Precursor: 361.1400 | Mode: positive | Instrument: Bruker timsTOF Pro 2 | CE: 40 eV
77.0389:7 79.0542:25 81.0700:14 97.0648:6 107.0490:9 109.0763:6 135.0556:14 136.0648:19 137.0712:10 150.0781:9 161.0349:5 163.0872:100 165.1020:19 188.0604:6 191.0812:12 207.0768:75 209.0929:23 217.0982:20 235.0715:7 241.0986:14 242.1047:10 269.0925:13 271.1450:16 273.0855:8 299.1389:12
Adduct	[M+H]+
Formula	C18H20N2O6
Precursor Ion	C18H21N2O6+
Fragments	217.0982 C12H13N2O2+; 209.0929 C10H13N2O3+; 207.0768 C10H11N2O3+; 163.0872 C9H11N2O+; 79.0542 C6H7+
Smiles	COc1cc(NC(=O)C2CC=CCC2C(=O)O)ccc1N1CCOC1=O
